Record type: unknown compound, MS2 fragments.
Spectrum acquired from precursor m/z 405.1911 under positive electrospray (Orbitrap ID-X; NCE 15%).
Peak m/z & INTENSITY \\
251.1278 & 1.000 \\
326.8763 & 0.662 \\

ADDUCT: [M+H]+
FORMULA: C22H28O7
SMILES: COc1cc(C2OC(c3cc(OC)c(O)c(OC)c3)C(C)C2C)cc(OC)c1O
NAME: Fragransin B2
